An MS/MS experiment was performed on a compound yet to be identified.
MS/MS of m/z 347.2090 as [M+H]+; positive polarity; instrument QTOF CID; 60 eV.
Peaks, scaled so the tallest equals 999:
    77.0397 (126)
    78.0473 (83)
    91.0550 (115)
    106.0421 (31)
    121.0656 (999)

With [M+H]+ as the ion type, we get M = 347.2090 - 1.0073 = 346.2017.
Against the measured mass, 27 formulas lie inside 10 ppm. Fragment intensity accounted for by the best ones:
C15H27FN4O4 +0.3 ppm, 100%
C16H31N2O4P -1.2 ppm, 100%
C18H26N4O3 +3.6 ppm, 100%
C23H26N2O -8.1 ppm, 100%
C18H26N4O3 and C23H26N2O explain the fragments about equally well. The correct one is C18H26N4O3 (+3.6 ppm, RDBE 8).
Interpreting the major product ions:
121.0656 C8H9O+, loss of C10H18N4O2; methoxybenzyl
91.0550 C7H7+, loss of C11H20N4O3; benzyl/tropylium
78.0473 C6H6+, loss of C12H21N4O3
77.0397 C6H5+, loss of C12H22N4O3; phenyl
The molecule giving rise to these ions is COc1ccc(CN2CCCN(C(=O)C3(NC(N)=O)CC3)CC2)cc1 (C18H26N4O3).
